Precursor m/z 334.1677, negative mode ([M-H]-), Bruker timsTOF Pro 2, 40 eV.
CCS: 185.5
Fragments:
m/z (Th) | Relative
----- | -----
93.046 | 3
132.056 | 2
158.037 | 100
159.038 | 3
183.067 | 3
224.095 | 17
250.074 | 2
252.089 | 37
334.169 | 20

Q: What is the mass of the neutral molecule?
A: 335.1746
Q: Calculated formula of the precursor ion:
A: C19H20N5O-
Q: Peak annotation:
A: 252.089 C13H10N5O-; 224.095 C12H10N5-; 158.037 C8H4N3O-
Q: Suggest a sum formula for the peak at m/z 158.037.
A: C8H4N3O-
Q: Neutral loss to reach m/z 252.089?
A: C6H10
Q: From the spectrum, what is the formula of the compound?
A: C19H21N5O
Q: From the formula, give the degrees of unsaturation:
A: 12
Q: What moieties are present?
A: amide, benzene ring, imidazole, pyrimidine
Q: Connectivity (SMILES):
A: Cc1nccc(C(=O)Nc2nc3ccccc3n2C2CCCCC2)n1
Q: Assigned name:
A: N-(1-cyclohexyl-1H-1,3-benzodiazol-2-yl)-2-methylpyrimidine-4-carboxamide
